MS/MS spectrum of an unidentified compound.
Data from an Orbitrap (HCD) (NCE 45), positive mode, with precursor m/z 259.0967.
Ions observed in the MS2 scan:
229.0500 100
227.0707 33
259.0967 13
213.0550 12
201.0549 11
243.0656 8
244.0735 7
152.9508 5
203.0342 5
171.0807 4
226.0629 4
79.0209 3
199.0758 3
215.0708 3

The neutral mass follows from [M+H]+ as 259.0967 - 1.0073 = 258.0894 Da.
With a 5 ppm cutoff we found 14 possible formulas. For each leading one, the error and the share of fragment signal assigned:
C7H16ClFN4O3 -0.3 ppm, 94%
C6H16FN4O4P +0.4 ppm, 96%
C15H14O4 +0.8 ppm, 96%
C13H16F2OS +1.7 ppm, 92%
C9H15N4O3P +4.8 ppm, 17%
Fragment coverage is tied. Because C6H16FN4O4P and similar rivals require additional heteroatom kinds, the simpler C15H14O4 is chosen (+0.8 ppm; RDBE 9).
With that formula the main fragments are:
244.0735 C14H12O4+, loss of a methyl radical (CH3)
243.0656 C14H11O4+, loss of CH4
229.0500 C13H9O4+, loss of C2H6
227.0707 C14H11O3+, loss of methanol (CH4O)
213.0550 C13H9O3+, loss of C2H6O
203.0342 C11H7O4+, loss of C4H8
201.0549 C12H9O3+, loss of C3H6O
Structural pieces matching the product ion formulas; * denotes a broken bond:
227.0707 *c1c2c(cc3oc(=O)ccc13)OC(C)(C)C=C2
201.0549 *C=Cc1c(*)cc2oc(=O)ccc2c1OC
Identified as Xanthoxyletin (C15H14O4); SMILES: COc1c2c(cc3oc(=O)ccc13)OC(C)(C)C=C2
Based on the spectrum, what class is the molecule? Pyranocoumarins
